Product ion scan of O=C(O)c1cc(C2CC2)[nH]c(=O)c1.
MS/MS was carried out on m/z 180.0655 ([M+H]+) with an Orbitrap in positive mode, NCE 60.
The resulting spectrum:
abundant, >30% | 69.0331, 79.0538, 89.0382, 95.0488
less abundant, 5-30% | 65.0383, 77.0382, 91.0538, 106.0647, 116.0491, 117.0569, 124.0389, 134.0597
